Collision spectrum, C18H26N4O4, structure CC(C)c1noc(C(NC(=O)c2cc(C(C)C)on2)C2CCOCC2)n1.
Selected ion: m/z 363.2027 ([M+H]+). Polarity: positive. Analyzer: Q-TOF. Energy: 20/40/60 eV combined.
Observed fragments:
**s, > 30 %** 97.0654 [C6H9O+],138.0556 [C7H8NO2+],251.1398 [C13H19N2O3+],363.2037 [C18H27N4O4+]
**m, 5–30 %** 155.0822 [C7H11N2O2+],209.1293 [C11H17N2O2+],221.1292 [C12H17N2O2+],233.1291 [C13H17N2O2+]
Ion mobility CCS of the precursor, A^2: 192.3
